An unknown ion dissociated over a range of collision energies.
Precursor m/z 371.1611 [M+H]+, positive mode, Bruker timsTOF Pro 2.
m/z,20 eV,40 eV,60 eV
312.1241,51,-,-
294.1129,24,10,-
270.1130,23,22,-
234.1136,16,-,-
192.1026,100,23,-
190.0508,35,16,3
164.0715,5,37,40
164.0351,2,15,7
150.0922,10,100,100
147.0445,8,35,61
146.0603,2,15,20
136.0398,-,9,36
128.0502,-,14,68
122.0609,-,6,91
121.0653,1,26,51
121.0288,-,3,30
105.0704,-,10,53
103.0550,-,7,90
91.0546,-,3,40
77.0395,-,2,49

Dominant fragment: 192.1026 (C11H14NO2+) at low energy, 150.0922 (C9H12NO+) at high energy.
FRAGMENTS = 312.1241 C18H18NO4+, 294.1129 C18H16NO3+, 270.1130 C16H16NO3+, 234.1136 C13H16NO3+, 192.1026 C11H14NO2+, 190.0508 C10H8NO3+, 164.0715 C9H10NO2+, 164.0351 C8H6NO3+
FORMULA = C20H22N2O5
SMILES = CCOc1ccccc1C(CC(=O)Nc1ccc(C(=O)O)cc1)NC(C)=O
